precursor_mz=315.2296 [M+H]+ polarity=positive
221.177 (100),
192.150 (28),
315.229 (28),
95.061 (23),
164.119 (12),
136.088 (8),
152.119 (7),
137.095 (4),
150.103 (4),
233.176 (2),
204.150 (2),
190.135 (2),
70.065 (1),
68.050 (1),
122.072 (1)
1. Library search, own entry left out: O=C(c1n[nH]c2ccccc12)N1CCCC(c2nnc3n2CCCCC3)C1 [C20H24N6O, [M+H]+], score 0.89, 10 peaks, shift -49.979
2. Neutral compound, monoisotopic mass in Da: 314.2219
3. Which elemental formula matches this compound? C17H26N6
4. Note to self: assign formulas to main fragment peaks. 221.177 C12H21N4+; 192.150 C11H18N3+; 95.061 C5H7N2+
5. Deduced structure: Cc1n[nH]cc1CN1CCCC(c2nnc3n2CCCCC3)C1
6. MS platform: Bruker timsTOF Pro 2
7. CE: 20/40/60 eV combined
8. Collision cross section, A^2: 178.4
